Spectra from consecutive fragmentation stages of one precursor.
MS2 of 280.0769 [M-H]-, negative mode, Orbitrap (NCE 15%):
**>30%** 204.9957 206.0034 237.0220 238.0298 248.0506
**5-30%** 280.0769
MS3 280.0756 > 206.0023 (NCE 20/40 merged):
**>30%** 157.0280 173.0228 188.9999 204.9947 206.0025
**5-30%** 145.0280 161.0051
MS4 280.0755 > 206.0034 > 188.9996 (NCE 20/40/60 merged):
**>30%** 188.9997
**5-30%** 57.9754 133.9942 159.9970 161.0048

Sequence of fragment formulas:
C12H14N3O3S- -(C4H10O)-> C8H4N3O2S- -(HO)-> C8H3N3OS-
MolecularFormula: C12H15N3O3S
Chemical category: Benzimidazoles
Annotated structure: CCC[S+]([O-])c1ccc2nc(NC(=O)OC)[nH]c2c1
Give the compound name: Ricobendazole
